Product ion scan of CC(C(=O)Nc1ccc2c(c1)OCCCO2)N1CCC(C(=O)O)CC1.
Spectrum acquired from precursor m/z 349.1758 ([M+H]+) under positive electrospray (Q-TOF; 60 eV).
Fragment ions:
81.070,22 = C6H9+;82.065,23 = C5H8N+;84.081,29 = C5H10N+;99.045,42 = C5H7O2+;110.097,183 = C7H12N+;112.076,34 = C6H10NO+;120.081,22 = C8H10N+;138.092,113 = C8H12NO+;156.103,999 = C8H14NO2+
